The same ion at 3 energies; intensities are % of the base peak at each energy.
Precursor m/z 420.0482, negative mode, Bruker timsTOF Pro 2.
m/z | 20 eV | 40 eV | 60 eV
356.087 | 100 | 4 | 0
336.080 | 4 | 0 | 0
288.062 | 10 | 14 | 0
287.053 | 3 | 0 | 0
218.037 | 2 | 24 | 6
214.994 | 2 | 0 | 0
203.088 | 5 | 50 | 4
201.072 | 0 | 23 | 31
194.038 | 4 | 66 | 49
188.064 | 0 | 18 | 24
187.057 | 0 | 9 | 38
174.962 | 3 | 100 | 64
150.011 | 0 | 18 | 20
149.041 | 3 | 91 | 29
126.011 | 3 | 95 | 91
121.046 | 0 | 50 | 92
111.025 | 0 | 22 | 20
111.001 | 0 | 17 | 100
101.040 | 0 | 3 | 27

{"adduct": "[M-H]-", "fragments": "174.962 C6H4ClO2S-, 149.041 C9H6FO-, 121.046 C8H6F-, 111.001 C6H4Cl-, 101.040 C8H5-", "formula": "C20H17ClFNO4S", "smiles": "Cc1c(CNC(=O)C2(S(=O)(=O)c3ccc(Cl)cc3)CC2)oc2ccc(F)cc12"}
